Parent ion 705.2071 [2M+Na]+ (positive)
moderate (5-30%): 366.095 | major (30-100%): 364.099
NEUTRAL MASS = 341.1086
FORMULA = C19H19NO3S
INSTRUMENT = Bruker timsTOF Pro 2
COLLISION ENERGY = 40 eV
CCS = 289.7
